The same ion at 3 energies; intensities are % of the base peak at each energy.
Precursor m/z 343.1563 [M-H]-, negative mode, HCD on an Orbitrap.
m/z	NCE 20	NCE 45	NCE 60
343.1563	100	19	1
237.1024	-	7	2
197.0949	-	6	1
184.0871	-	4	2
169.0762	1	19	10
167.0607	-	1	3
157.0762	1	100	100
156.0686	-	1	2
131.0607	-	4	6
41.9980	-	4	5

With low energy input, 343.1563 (C21H19N4O-) is the prominent product ion; with high energy input, 157.0762 (C10H9N2-) is.
Write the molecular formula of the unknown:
C21H20N4O
Report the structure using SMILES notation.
Cn1cc(C(=O)N2CCCC2c2nc3ccccc3[nH]2)c2ccccc21
